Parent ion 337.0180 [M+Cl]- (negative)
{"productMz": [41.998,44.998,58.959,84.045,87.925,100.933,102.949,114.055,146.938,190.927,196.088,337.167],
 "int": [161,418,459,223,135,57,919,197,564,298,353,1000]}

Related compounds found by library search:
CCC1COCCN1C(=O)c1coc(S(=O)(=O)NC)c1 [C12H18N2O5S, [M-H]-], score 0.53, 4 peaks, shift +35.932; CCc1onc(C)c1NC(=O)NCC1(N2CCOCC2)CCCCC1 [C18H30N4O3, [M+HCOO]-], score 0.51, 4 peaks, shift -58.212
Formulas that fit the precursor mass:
C10H17ClF2N2S2 (-1.2 ppm), C12H15ClN2O3S (-2.0 ppm), C9H18O7S2 (-2.6 ppm); 35 CHNOPSFCl formulas within 5 ppm
Formula:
C12H15ClN2O3S
Identify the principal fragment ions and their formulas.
41.998 CNO-
Which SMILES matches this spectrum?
N(C(=O)CC)c1ccc(Cl)c(N2CCCS2(=O)=O)c1
Which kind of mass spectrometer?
Orbitrap ID-X, MSn scans merged into one pseudo-MS2
Energy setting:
NCE 20/30/40/60 merged
